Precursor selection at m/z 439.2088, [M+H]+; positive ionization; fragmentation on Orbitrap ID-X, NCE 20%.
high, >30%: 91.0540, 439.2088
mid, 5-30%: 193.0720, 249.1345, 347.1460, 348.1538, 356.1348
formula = C22H26N6O4
smiles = Cn1c(=O)c2c(nc3n2CC(C(C)(C)C)=NN3CC(=O)OCc2ccccc2)n(C)c1=O
